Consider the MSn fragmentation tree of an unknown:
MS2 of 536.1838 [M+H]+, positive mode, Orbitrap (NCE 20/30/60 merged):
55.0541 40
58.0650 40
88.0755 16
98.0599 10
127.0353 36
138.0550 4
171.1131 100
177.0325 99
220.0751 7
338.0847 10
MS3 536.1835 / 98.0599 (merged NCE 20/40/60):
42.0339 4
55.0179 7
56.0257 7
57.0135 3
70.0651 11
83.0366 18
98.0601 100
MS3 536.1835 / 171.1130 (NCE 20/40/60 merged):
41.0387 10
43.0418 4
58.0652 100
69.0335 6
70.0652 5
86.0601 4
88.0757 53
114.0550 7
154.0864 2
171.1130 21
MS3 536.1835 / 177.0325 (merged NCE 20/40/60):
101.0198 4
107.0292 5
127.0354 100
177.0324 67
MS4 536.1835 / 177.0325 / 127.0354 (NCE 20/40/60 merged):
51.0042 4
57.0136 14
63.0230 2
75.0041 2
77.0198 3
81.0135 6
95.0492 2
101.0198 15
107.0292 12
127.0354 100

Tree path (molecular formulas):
C23H30F4N3O5S+, minus C18H22F4N2O4S gives C5H8NO+
C23H30F4N3O5S+, minus C15H15F4NO3S gives C8H15N2O2+
C23H30F4N3O5S+, minus C15H25N3O5S gives C8H5F4+, minus CF2 gives C7H5F2+
State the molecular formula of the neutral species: C23H29F4N3O5S
Q: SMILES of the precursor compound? CCC(NC(=O)C(CS(=O)(=O)CC1CC1)NC(c1ccc(F)cc1)C(F)(F)F)C(=O)C(=O)NC1CC1
